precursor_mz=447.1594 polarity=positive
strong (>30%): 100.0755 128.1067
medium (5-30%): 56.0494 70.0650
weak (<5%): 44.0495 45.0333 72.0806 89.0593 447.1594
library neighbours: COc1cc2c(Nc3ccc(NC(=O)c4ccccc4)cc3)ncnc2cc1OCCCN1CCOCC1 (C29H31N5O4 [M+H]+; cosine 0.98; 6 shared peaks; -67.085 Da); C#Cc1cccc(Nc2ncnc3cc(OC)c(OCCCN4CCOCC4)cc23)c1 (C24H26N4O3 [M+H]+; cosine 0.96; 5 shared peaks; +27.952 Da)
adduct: [M+H]+
candidate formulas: C22H24ClFN4O3 (+0.1 ppm), C12H27FN8O5S2 (-1.9 ppm), C15H20F6N6O3 (+4.5 ppm); 128 CHNOPSFCl formulas within 5 ppm
formula: C22H24ClFN4O3
precursor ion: C22H25ClFN4O3+
fragments: 128.1067 C7H14NO+; 100.0755 C5H10NO+; 72.0806 C4H10N+; 70.0650 C4H8N+; 56.0494 C3H6N+
diagnostic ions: 100.0755 = methylene-morpholinium
smiles: COc1cc2ncnc(Nc3ccc(F)c(Cl)c3)c2cc1OCCCN1CCOCC1
name: Gefitinib
instrument: Orbitrap ID-X, MSn scans merged into one pseudo-MS2
collision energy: merged NCE 20/30/40/60
